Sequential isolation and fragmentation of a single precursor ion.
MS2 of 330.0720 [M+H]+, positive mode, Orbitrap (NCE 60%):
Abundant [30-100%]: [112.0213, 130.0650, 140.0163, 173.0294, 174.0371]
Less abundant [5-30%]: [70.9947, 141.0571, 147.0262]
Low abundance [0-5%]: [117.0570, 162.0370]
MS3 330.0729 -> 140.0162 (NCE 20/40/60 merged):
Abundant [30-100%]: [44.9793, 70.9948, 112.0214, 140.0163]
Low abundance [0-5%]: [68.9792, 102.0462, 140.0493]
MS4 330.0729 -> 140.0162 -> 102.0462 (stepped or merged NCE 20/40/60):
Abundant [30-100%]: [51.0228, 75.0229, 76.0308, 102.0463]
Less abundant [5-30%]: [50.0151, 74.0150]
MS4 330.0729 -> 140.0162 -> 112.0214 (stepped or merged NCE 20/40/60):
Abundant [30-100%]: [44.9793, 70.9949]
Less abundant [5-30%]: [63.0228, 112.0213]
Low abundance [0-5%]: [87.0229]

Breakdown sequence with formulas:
C16H16N3OS2+ -(C10H10N2S)-> C6H6NOS+ -(CO)-> C5H6NS+
Q: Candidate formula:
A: C16H15N3OS2
Q: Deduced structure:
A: Cc1nc(C)c(C(=O)NCc2cccnc2-c2cccs2)s1
